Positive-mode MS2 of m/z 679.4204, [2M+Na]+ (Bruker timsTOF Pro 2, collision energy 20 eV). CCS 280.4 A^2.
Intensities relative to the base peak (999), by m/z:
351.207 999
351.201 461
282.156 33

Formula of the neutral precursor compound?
C20H28N2O2
